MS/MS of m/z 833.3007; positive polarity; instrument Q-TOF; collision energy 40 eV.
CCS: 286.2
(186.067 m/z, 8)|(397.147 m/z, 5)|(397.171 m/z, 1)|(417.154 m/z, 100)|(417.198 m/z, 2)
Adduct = [2M+H]+
Formula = C21H19F3N4O2
Precursor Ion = C42H39F6N8O4+
Rdbe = 13
Smiles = Cn1cnc(-c2ccc(C(=O)N3CCOC(c4ccc(C(F)(F)F)cc4)C3)cc2)n1
Name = 4-[4-(1-methyl-1H-1,2,4-triazol-3-yl)benzoyl]-2-[4-(trifluoromethyl)phenyl]morpholine
